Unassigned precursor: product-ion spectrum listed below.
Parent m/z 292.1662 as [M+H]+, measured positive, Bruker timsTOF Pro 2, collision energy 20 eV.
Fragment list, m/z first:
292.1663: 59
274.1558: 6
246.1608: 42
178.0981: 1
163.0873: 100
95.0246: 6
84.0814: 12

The [M+H]+ assignment implies a neutral mass of 292.1662 - 1.0073 = 291.1589 Da.
Formula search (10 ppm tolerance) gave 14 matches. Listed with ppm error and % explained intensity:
C8H21N9OS -0.2 ppm, 11%
C15H21N3O3 +2.2 ppm, 100%
C8H18FN9O2 +7.5 ppm, 12%
Note: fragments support C15H21N3O3 best. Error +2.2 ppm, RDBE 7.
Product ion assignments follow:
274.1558 C15H20N3O2+, loss of water (H2O)
246.1608 C14H20N3O+, loss of formic acid (or H2O + CO) (CH2O2)
163.0873 C9H11N2O+, loss of C6H11NO2
95.0246 C4H3N2O+, loss of C11H19NO2
84.0814 C5H10N+, loss of C10H12N2O3; tetrahydropyridinium (piperidine type)
Possible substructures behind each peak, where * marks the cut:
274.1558 *C(=O)C1CCCCN1C(=O)c1ccn(C2CCCC2)n1
246.1608 *C1CCCCN1C(=O)c1ccn(C2CCCC2)n1
163.0873 *C(=O)c1ccn(C2CCCC2)n1
95.0246 *C(=O)c1ccn(*)n1
This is 1-(1-cyclopentyl-1H-pyrazole-3-carbonyl)piperidine-2-carboxylic acid (C15H21N3O3): O=C(O)C1CCCCN1C(=O)c1ccn(C2CCCC2)n1
